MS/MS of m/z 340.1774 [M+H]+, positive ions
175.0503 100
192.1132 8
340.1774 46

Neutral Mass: 339.1695
Formula: C18H21N5O2
Smiles: Cn1cc(-c2ccc(C(=O)N3CCC(c4ccnn4C)CC3)o2)cn1
Instrument: Orbitrap ID-X
Collision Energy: NCE 20%
